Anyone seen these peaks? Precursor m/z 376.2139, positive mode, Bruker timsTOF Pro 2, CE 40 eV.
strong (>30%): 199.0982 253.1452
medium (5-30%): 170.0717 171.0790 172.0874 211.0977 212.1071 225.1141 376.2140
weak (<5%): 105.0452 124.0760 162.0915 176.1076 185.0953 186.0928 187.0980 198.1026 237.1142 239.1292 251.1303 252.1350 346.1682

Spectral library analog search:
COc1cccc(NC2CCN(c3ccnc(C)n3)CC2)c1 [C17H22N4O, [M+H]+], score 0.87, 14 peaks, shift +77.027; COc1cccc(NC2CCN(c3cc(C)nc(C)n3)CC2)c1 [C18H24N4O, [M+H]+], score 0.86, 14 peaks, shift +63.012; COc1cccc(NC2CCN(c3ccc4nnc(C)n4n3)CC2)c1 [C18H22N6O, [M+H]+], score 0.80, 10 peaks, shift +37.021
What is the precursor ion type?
[M+H]+
Possible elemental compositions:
C11H30FN7O4S (+0.6 ppm), C22H25N5O (+1.9 ppm), C13H32Cl2FN7 (-3.7 ppm), C18H31ClFN3O2 (-6.0 ppm), C11H31ClFN9S (-7.9 ppm); 42 CHNOPSFCl formulas within 10 ppm
Formula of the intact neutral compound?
C22H25N5O
Which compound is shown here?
N-(3-methoxyphenyl)-1-[6-methyl-2-(pyridin-3-yl)pyrimidin-4-yl]piperidin-4-amine
Best-matching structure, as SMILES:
COc1cccc(NC2CCN(c3cc(C)nc(-c4cccnc4)n3)CC2)c1
